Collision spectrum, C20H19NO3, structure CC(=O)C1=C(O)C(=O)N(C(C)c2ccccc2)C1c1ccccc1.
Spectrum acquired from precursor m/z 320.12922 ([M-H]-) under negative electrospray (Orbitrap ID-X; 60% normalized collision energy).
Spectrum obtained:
145.06515 | 100
117.07031 | 71
130.04166 | 67
131.04943 | 54
200.03456 | 12
41.99801 | 9
41.00278 | 7
143.04945 | 6
158.03650 | 5
173.05974 | 5
147.08067 | 4
199.03882 | 3
127.05485 | 3
147.04459 | 2
